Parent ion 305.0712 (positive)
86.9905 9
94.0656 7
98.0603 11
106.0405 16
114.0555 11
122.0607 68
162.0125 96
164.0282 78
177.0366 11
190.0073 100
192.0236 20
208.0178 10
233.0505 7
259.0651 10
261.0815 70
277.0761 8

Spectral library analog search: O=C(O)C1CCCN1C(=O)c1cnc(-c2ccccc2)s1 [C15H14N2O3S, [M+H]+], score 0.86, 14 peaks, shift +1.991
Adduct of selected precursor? [M+H]+
What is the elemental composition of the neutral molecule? C13H12N4O3S
Ion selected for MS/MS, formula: C13H13N4O3S+
Label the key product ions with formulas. 261.0815 C12H13N4OS+, 259.0651 C12H11N4OS+, 192.0236 C8H6N3OS+, 190.0073 C8H4N3OS+, 164.0282 C7H6N3S+, 162.0125 C7H4N3S+, 114.0555 C5H8NO2+, 98.0603 C5H8NO+
Neutral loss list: CO2 (carbon dioxide) to 261.0815; CH2O2 (formic acid (or H2O + CO)) to 259.0651
Structural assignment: C(=O)(O)C1CCCN1C(=O)c1cnc(-c2ncccn2)s1
Which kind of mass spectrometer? Bruker timsTOF Pro 2
Which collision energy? 40 eV
CCS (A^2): 165.3
